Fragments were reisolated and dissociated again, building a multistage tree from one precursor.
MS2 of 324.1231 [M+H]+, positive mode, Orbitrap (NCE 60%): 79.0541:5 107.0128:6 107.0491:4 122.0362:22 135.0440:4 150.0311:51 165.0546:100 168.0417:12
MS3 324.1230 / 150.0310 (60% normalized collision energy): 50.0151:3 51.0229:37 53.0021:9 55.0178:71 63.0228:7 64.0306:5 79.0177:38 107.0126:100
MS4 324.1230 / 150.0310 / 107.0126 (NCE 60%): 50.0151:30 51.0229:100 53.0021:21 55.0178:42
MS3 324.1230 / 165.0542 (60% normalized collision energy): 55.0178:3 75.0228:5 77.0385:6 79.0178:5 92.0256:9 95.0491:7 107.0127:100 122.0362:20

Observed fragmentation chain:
C19H18NO4+, minus C11H12NO gives C8H6O3+, minus C2H3O gives C6H3O2+
C19H18NO4+, minus C10H9NO gives C9H9O3+
FORMULA	C19H17NO4
SMILES	COc1cccc(OC)c1C(=O)Oc1cccc2ccc(C)nc12
NAME	GNF-Pf-1456
